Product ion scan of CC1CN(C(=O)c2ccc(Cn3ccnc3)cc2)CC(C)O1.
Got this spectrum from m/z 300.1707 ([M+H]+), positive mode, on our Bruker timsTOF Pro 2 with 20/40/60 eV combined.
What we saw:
[89.0398/4 C7H5+, 90.0474/11 C7H6+, 91.0553/55 C7H7+, 105.0707/5, 114.0924/6 C6H12NO+, 118.0423/11, 174.0921/4 C11H12NO+, 204.1393/21 C13H18NO+, 232.1346/100 C14H18NO2+, 300.1712/72 C17H22N3O2+]
Ion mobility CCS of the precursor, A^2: 185.8
